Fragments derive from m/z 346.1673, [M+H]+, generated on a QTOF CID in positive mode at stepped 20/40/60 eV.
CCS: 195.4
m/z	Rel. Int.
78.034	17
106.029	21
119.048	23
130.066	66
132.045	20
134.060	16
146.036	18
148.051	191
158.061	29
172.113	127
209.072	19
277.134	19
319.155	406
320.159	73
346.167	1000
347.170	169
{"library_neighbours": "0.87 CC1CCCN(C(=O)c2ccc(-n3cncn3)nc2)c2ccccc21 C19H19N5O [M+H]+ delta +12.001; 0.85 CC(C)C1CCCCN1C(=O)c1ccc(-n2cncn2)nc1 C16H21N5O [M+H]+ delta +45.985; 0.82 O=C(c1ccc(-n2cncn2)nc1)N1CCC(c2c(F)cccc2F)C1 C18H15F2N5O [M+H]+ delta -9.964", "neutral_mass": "345.1590", "formula": "C20H19N5O", "fragments": "172.113 C12H14N+, 130.066 C9H8N+", "smiles": "c1ccc2c(c1)N(C(=O)c1ccc(-n3cncn3)nc1)CC21CCCC1"}
